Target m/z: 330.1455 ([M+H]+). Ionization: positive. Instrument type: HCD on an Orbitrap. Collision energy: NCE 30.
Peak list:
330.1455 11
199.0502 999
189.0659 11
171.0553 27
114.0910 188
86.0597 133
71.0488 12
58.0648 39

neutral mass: 329.1376
precursor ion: C17H20N3O4+
fragments: 199.0502 C11H7N2O2+; 114.0910 C6H12NO+; 86.0597 C4H8NO+; 58.0648 C3H8N+
formula: C17H19N3O4
rdbe: 10
groups: amide, alcohol, benzene ring, morpholine
smiles: O=C(c1cccc(Oc2cnccn2)c1)N1CCOCC1CCO
